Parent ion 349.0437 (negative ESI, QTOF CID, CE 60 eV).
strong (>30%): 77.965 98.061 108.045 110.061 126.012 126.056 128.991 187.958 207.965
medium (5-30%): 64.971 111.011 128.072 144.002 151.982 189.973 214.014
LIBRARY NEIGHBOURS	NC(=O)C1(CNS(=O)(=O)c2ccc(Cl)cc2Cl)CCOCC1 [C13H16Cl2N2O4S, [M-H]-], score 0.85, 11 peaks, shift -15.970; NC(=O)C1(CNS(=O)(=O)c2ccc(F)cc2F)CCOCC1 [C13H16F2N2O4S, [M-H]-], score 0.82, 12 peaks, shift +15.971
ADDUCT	[M-H]-
FORMULA	C13H16ClFN2O4S
FRAGMENTS	207.965 C6H4ClFNO2S-, 187.958 C6H3ClNO2S-, 128.991 C6H3ClF-, 126.056 C6H8NO2-, 110.061 C6H8NO-, 108.045 C6H6NO-, 98.061 C5H8NO-, 77.965 NO2S-
GROUPS	amide; sulfonamide; benzene ring; aryl fluoride; aryl chloride
SMILES	c1cc(F)c(S(=O)(=O)NCC2(C(N)=O)CCOCC2)cc1Cl
NAME	4-[(5-chloro-2-fluorobenzenesulfonamido)methyl]oxane-4-carboxamide
